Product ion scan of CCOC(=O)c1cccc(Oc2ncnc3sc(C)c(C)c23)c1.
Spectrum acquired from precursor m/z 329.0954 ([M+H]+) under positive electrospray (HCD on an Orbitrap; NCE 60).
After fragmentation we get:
above 30% of base peak: 126.0372	154.0320
5-30%: 65.0385 [C5H5+]	92.0494	93.0572	99.0262	121.0283 [C7H5O2+]	148.0393	163.0325 [C8H7N2S+]	255.0587 [C14H11N2OS+]	301.0643 [C15H13N2O3S+]
below 5%: 176.0707
